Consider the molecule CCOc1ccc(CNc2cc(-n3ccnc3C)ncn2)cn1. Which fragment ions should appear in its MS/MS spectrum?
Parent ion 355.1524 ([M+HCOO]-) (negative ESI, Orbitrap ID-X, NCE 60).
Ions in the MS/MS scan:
strong (>30%): 279.0988 [C14H11N6O-] 174.0775 81.0452 [C4H5N2-]
medium (5-30%): 94.0292 [C5H4NO-] 158.0463 281.1149 [C14H13N6O-] 121.0397 44.9976 309.1462 [C16H17N6O-] 159.0662 172.0619
